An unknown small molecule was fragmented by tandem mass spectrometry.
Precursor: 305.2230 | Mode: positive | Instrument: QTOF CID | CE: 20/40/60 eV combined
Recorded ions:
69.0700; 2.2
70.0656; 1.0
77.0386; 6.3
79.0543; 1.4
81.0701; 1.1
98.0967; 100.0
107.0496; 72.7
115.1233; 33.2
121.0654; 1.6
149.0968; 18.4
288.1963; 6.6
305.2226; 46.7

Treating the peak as [M+H]+ leaves a neutral of 305.2230 - 1.0073 = 304.2157 Da.
How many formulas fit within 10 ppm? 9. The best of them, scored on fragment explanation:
C11H28N8S -0.1 ppm, 60%
C18H28N2O2 +2.1 ppm, 100%
C13H29ClN6 +4.9 ppm, 97%
C11H25FN8O +7.2 ppm, 60%
Result: C18H28N2O2 explains the most MS/MS signal at +2.1 ppm, RDBE 6.
Key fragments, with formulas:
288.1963 C18H26NO2+, loss of ammonia (H3N)
149.0968 C10H13O+, loss of C8H16N2O
115.1233 C6H15N2+, loss of C12H14O2
107.0496 C7H7O+, loss of C11H22N2O; hydroxybenzyl
98.0967 C6H12N+, loss of C12H17NO2
77.0386 C6H5+, loss of C12H24N2O2; phenyl
The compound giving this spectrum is 1-(4-amino-2-methylpiperidin-1-yl)-3-(4-propoxyphenyl)propan-1-one, C18H28N2O2, SMILES CCCOc1ccc(CCC(=O)N2CCC(N)CC2C)cc1.
